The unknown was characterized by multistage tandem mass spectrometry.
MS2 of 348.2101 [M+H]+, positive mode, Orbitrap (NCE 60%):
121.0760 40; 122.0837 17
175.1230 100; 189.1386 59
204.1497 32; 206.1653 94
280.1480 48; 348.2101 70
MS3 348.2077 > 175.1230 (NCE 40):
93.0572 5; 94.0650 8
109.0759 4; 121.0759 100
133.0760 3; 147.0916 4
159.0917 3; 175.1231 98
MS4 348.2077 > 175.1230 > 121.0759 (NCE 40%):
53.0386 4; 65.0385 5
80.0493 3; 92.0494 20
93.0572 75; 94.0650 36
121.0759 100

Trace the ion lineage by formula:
C19H30N3OS+ -(C8H15NOS)-> C11H15N2+ -(C4H6)-> C7H9N2+
{"formula": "C19H29N3OS", "smiles": "Cc1cc(N2CCC(CNC(=O)CSC3CCCC3)CC2)ccn1"}
